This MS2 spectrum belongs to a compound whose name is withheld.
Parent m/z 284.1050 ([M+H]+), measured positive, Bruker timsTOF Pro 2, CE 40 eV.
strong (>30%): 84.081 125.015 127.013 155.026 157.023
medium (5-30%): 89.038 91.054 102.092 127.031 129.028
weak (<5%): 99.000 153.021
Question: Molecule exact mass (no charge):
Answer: 283.0975
Question: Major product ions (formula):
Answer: 155.026 C8H8ClO+; 127.031 C7H8Cl+; 125.015 C7H6Cl+; 102.092 C5H12NO+; 84.081 C5H10N+
Question: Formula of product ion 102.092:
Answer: C5H12NO+
Question: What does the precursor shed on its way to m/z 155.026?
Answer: C6H11NO2
Question: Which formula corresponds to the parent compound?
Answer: C14H18ClNO3
Question: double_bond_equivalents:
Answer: 6
Question: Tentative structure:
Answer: N1(C(=O)Cc2cc(Cl)ccc2OC)CCCC(O)C1
